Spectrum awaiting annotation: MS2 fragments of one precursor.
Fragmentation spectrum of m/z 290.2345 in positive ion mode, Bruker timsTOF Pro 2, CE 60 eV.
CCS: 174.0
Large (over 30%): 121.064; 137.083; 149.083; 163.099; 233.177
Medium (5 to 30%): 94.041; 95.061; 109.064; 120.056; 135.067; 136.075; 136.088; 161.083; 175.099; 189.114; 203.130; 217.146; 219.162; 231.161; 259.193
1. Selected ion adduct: [M+H]+
2. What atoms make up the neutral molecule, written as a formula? C16H27N5
3. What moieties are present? tertiary amine; aniline nitrogen; piperidine; piperazine; pyrimidine
4. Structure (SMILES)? CN1CCN(c2nccc(N3CCCC(C)(C)C3)n2)CC1
